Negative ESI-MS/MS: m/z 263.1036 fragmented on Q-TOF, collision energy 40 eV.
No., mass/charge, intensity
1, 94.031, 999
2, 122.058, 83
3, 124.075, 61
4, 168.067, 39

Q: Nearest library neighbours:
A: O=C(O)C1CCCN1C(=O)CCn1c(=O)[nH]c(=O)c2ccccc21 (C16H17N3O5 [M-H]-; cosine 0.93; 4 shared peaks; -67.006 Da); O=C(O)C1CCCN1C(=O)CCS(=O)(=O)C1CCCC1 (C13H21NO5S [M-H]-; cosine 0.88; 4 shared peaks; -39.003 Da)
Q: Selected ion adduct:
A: [M-H]-
Q: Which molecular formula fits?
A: C13H16N2O4
Q: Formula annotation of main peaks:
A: 168.067 C8H10NO3-, 124.075 C7H10NO-, 94.031 C5H4NO-
Q: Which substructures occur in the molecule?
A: carboxylic acid, amide, pyridine, pyrrolidine
Q: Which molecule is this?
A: 1-[3-(2-oxo-1,2-dihydropyridin-1-yl)propanoyl]pyrrolidine-2-carboxylic acid
Q: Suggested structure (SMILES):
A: O=C(O)C1CCCN1C(=O)CCn1ccccc1=O
